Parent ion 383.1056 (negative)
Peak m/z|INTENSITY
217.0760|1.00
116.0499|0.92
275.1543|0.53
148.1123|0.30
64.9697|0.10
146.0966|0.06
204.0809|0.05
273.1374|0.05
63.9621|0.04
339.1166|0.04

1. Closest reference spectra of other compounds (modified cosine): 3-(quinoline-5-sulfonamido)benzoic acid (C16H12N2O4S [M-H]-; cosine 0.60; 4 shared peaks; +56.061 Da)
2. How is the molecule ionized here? [M-H]-
3. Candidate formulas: C21H13FN6O (-1.6 ppm), C10H21ClF4N6OS (+1.7 ppm), C15H18ClF5N4 (-3.0 ppm), C20H20N2O4S (-3.9 ppm); 77 CHNOPSFCl formulas within 5 ppm
4. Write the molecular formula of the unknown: C20H20N2O4S
5. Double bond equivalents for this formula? 12
6. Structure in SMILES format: CCCCN(c1ccccc1C(=O)O)S(=O)(=O)c1cccc2cccnc12
7. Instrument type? Orbitrap ID-X
8. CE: NCE 30
